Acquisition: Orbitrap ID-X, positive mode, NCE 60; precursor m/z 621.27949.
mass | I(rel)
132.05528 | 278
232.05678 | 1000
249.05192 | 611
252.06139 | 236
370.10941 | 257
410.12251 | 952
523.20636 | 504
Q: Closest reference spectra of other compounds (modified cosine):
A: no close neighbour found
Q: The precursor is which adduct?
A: [M+H]+
Q: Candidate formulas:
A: C33H35F3N6O3 (-0.1 ppm), C23H42ClN10O6P (+1.2 ppm), C30H44F4N2O3S2 (-1.2 ppm), C21H44ClF2N10O3PS (+1.5 ppm), C43H40O2S (-4.3 ppm); 324 CHNOPSFCl formulas within 5 ppm
Q: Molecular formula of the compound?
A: C33H35F3N6O3
Q: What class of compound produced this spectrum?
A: Benzimidazoles
Q: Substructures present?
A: amide, alcohol, benzene ring, imidazole, pyrazole, trifluoromethyl
Q: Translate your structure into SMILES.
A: CC(C)CCNC(=O)c1ccc2c(c1)nc(Nc1n[nH]c3ccc(-c4ccccc4OC(F)(F)F)cc13)n2C1CCC(O)CC1
Q: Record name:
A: IRAK inhibitor 4
